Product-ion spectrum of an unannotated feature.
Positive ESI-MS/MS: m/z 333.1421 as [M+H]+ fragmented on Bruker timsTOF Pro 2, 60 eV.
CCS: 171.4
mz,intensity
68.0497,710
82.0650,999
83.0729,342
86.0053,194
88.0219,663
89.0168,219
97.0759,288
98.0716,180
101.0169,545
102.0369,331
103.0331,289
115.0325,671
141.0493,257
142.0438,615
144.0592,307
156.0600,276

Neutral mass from [M+H]+: 333.1421 - 1.0073 = 332.1348 Da.
60 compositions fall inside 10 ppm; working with C13H24N4O2S2 (+2.3 ppm; RDBE 4).
Annotated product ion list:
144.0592 C5H10N3S+, loss of C8H15NO2S
142.0438 C5H8N3S+, loss of C8H17NO2S
115.0325 C4H7N2S+, loss of C9H18N2O2S
102.0369 C4H8NS+, loss of C9H17N3O2S
101.0169 C3H5N2S+, loss of C10H20N2O2S
88.0219 C3H6NS+, loss of C10H19N3O2S
83.0729 C5H9N+, loss of C8H16N3O2S2
82.0650 C5H8N+, loss of C8H17N3O2S2
68.0497 C4H6N+, loss of C9H19N3O2S2
Candidate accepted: C1CN(c2nc(CC)ns2)CCN(S(=O)(=O)CCCC)C1, C13H24N4O2S2.
